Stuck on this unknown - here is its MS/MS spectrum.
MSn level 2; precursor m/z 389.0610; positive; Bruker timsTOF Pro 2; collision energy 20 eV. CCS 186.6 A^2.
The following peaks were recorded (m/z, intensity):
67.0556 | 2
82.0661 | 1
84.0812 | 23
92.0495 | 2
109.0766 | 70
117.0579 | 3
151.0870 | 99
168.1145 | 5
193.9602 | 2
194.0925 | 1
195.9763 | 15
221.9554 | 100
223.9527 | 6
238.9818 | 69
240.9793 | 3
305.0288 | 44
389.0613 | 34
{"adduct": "[M+H]+", "formula": "C17H17BrN4O2", "smiles": "c1(C(=O)NC2(c3noc(C)n3)CCCC2)cc2ccc(Br)cc2[nH]1", "name": "6-bromo-N-[1-(5-methyl-1,2,4-oxadiazol-3-yl)cyclopentyl]-1H-indole-2-carboxamide"}
